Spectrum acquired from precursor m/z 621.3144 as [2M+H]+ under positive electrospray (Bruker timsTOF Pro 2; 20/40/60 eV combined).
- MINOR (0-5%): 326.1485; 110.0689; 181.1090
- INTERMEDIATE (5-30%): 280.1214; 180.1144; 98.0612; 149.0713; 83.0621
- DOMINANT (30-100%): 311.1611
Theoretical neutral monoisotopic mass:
310.1542
Based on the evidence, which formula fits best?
C16H18N6O
Which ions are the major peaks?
311.1611 C16H19N6O+; 280.1214 C15H14N5O+; 180.1144 C9H14N3O+; 149.0713 C8H9N2O+; 98.0612 C5H8NO+
Please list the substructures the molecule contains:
lactam, nitrile, pyridine, imidazole
Elucidated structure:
CN1C(=O)CC(CNc2ccc(C#N)nc2)C1c1nccn1C
